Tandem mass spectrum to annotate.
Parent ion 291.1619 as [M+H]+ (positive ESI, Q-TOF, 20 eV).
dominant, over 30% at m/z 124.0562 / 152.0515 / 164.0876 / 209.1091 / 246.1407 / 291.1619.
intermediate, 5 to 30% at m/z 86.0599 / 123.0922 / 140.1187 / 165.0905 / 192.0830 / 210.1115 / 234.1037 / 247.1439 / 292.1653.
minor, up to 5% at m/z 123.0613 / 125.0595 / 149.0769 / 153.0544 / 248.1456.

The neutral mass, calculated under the [M+H]+ assumption, is 291.1619 - 1.0073 = 290.1546 Da.
Searched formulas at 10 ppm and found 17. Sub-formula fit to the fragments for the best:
C15H19FN4O +1.2 ppm, 86%
C14H26O4S -1.9 ppm, 37%
C12H20F2N4O2 -2.8 ppm, 48%
C10H22N6O2S +7.3 ppm, 64%
m/z 192.0830 unexplained by C10H22N6O2S; explained by C15H19FN4O as C11H11FNO+.
The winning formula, C15H19FN4O, shows a +1.2 ppm deviation and RDBE 8.
Here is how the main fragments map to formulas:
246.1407 C14H17FN3+, loss of formamide (or NH3 + CO) (CH3NO)
209.1091 C11H14FN2O+, loss of C4H6N2
164.0876 C10H11FN+, loss of C5H9N3O
152.0515 C8H7FNO+, loss of C7H13N3
124.0562 C7H7FN+, loss of C8H13N3O
Identity: 2-(4-fluorophenyl)-2-{[1-(4-methyl-1H-pyrazol-1-yl)propan-2-yl]amino}acetamide, C15H19FN4O, structure Cc1cnn(CC(C)NC(C(N)=O)c2ccc(F)cc2)c1.
